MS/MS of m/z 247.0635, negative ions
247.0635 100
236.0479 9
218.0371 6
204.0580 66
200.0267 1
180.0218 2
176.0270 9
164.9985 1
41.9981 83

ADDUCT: [M-H]-
NEUTRAL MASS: 248.0716
CANDIDATE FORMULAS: C13H13ClN2O (-3.5 ppm), C14H8N4O (+3.9 ppm), C10H16O5S (-4.3 ppm), C10H13FO6 (+4.7 ppm); 12 CHNOPSFCl formulas within 5 ppm
FORMULA: C13H13ClN2O
DIAGNOSTIC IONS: 41.9981 = cyanate
CLASS: Carbazoles
SMILES: NC(=O)C1CCCc2c1[nH]c1ccc(Cl)cc21
INSTRUMENT: Orbitrap ID-X
COLLISION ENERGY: stepped or merged NCE 20/30/60
